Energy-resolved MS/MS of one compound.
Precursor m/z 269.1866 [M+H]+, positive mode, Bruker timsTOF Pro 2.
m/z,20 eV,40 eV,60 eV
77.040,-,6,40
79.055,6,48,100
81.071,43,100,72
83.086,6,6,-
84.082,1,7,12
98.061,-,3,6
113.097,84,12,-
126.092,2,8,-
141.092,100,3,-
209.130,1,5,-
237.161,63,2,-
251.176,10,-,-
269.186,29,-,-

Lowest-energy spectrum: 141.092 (C8H13O2+) on top. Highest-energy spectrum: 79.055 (C6H7+) on top.
1. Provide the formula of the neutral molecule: C14H24N2O3
2. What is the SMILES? N(C(=O)C1(CCOC)CCC1)C1CCCCNC1=O
